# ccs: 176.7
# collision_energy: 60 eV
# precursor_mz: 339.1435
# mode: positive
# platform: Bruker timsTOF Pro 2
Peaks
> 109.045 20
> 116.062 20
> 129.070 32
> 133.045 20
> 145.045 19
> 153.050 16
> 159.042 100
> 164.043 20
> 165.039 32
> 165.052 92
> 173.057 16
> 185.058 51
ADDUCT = [M+H]+
FORMULA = C16H17F3N4O
SMILES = CC1CCN(C(=O)c2cnnn2C)C1c1ccc(C(F)(F)F)cc1
